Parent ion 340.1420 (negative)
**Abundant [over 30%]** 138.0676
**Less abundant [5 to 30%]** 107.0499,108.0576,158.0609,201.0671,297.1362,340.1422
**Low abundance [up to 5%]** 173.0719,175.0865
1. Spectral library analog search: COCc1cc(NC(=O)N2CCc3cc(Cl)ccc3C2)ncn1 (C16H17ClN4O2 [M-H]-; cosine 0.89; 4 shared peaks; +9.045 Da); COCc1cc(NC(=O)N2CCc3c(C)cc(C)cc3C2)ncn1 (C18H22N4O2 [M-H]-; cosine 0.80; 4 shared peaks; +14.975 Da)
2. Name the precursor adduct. [M-H]-
3. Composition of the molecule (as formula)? C17H19N5O3
4. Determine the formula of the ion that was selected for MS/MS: C17H18N5O3-
5. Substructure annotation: amide, methoxy, urea, benzene ring, pyrimidine
6. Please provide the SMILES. COCc1cc(NC(=O)N2CCc3c(cccc3C(N)=O)C2)ncn1
7. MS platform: Bruker timsTOF Pro 2
8. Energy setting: 20/40/60 eV combined
9. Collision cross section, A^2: 186.4
